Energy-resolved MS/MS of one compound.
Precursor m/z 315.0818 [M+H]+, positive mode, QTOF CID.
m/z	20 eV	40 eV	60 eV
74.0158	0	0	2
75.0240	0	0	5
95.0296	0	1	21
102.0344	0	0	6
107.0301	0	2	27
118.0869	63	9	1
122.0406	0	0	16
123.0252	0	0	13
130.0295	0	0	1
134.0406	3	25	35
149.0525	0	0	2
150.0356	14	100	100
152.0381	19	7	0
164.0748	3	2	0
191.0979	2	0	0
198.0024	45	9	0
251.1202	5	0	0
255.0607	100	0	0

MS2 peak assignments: 255.0607 C11H12FN2O2S+, 198.0024 C8H5FNO2S+, 152.0381 C4H10NO3S+, 134.0406 C8H5FN+, 118.0869 C5H12NO2+. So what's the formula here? C13H15FN2O4S. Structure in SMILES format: O(C)C(=O)C(C)N(C)S(=O)(=O)c1c[nH]c2cccc(F)c12. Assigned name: methyl 2-(N-methyl-4-fluoro-1H-indole-3-sulfonamido)propanoate.
